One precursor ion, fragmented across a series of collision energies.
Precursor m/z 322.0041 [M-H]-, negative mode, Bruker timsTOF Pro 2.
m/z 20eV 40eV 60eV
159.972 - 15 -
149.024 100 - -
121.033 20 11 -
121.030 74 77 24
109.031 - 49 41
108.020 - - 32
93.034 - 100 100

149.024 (C8H5O3-) rules the low-energy spectrum, and 93.034 (C6H5O-) rules the high-energy one.
- Fragmentation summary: 159.972 C6H4Cl2N-; 149.024 C8H5O3-; 121.030 C7H5O2-; 109.031 C6H5O2-; 93.034 C6H5O-
- Which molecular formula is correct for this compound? C15H11Cl2NO3
- Identify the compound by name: N-(2,3-dichlorophenyl)-2,3-dihydro-1,4-benzodioxine-2-carboxamide
- Top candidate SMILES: O=C(Nc1cccc(Cl)c1Cl)C1COc2ccccc2O1
